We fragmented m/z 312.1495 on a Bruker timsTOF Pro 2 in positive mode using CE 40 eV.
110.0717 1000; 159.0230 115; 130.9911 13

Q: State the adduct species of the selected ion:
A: [M+H]+
Q: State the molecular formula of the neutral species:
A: C13H21N5O2S
Q: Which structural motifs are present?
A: sulfonamide, pyrazole
Q: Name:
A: 1-ethyl-N-[5-methyl-4-(2-methylpropyl)-1H-pyrazol-3-yl]-1H-pyrazole-4-sulfonamide
Q: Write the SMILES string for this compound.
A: n1(CC)cc(S(=O)(=O)Nc2n[nH]c(C)c2CC(C)C)cn1
